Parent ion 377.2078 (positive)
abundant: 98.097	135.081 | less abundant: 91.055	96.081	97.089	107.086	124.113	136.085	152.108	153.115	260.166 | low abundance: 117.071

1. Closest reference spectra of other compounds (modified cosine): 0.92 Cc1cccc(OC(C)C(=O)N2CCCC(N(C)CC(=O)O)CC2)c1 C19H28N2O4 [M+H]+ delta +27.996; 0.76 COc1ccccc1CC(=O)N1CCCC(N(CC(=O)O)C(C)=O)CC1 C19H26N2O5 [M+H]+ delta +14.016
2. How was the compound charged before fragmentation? [M+H]+
3. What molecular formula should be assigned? C20H28N2O5
4. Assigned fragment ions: 260.166 C16H22NO2+; 152.108 C9H14NO+; 135.081 C9H11O+; 124.113 C8H14N+; 107.086 C8H11+; 98.097 C6H12N+; 96.081 C6H10N+; 91.055 C7H7+
5. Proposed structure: C1CCN(C(=O)C(C)Oc2cccc(C)c2)CCC1N(CC(=O)O)C(C)=O
6. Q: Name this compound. 2-(N-{1-[2-(3-methylphenoxy)propanoyl]azepan-4-yl}acetamido)acetic acid
7. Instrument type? Bruker timsTOF Pro 2
8. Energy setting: 40 eV
9. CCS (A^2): 189.5
